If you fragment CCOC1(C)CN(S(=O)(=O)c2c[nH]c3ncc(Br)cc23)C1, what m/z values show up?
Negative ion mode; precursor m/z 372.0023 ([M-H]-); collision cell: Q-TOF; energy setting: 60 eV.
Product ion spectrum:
strong (>30%): 193.9481
medium (5-30%): 78.9185 209.9425
weak (<5%): 257.9107 192.9415 114.0223
